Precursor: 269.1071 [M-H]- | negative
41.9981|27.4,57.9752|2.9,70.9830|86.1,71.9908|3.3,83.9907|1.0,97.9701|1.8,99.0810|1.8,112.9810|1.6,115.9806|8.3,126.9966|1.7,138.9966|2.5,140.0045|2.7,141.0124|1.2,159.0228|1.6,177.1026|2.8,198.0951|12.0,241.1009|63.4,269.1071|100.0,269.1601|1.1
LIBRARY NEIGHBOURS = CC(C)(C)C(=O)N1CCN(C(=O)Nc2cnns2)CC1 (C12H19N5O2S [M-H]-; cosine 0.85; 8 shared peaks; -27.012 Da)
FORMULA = C11H18N4O2S
FRAGMENTS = 41.9981 CNO-
DIAGNOSTIC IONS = 41.9981 = cyanate
SMILES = CC(C)CC1COCCN1C(=O)Nc1cnns1
INSTRUMENT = Orbitrap ID-X
COLLISION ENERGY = 20% (normalized)
